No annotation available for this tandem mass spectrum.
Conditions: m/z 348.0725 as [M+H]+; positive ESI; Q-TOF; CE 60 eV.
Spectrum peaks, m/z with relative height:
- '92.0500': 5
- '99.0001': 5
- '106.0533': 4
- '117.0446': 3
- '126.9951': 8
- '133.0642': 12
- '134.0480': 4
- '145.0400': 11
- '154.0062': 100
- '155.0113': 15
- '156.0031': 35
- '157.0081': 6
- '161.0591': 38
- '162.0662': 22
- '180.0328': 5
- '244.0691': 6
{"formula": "C14H13ClF3N3O2", "smiles": "c1cc(NCc2noc(C3CC3)n2)c(OCC(F)(F)F)cc1Cl"}
